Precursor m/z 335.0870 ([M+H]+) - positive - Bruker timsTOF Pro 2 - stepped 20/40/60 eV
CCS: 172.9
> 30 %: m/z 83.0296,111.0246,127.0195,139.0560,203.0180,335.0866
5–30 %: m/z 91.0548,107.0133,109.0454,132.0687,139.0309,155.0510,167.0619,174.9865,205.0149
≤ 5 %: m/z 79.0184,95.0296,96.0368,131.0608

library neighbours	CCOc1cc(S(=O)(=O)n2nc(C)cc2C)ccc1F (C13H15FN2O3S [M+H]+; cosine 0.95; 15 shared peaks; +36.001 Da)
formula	C16H15FN2O3S
precursor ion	C16H16FN2O3S+
rdbe	10
smiles	CCOc1cc(S(=O)(=O)n2c(C)nc3ccccc32)ccc1F
